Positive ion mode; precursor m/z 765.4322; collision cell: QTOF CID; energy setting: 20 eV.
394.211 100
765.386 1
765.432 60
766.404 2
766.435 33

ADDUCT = [2M+Na]+
FORMULA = C21H29N3O3
PRECURSOR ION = C42H58N6NaO6+
FRAGMENTS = 394.211 C21H29N3NaO3+
